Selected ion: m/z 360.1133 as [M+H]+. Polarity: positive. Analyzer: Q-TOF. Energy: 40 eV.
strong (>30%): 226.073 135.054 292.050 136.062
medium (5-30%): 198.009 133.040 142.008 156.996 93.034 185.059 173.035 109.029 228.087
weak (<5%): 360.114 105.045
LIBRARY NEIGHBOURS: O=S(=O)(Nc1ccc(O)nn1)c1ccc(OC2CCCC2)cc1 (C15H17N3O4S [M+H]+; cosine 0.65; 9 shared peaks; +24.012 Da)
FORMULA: C16H17N5O3S
FRAGMENTS: 292.050 C11H10N5O3S+; 198.009 C5H4N5O2S+; 156.996 C6H5O3S+; 136.062 C5H6N5+; 93.034 C6H5O+
SMILES: O=S(=O)(Nc1nc2ncccn2n1)c1ccc(OC2CCCC2)cc1
